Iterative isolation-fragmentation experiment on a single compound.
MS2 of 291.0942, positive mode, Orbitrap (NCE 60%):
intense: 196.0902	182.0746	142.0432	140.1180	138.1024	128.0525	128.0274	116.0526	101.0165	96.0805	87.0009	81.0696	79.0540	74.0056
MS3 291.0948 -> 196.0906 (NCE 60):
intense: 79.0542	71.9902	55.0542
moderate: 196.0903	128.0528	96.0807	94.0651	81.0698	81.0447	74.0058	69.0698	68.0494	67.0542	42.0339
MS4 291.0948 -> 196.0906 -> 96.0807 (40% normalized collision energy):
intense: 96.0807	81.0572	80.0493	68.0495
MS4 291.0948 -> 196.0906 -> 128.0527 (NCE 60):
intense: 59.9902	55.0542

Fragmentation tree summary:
C10H19N4O2S2+ -(CH5NO2S)-> C9H14N3S+ -(C3H4N2S)-> C6H10N+
C10H19N4O2S2+ -(CH5NO2S)-> C9H14N3S+ -(C3H4N2)-> C6H10NS+
Q: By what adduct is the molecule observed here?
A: [M+H]+
Q: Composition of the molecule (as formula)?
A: C10H18N4O2S2
Q: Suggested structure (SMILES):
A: S(C)(=O)(=O)NCC1CCCCN1c1nc(C)ns1
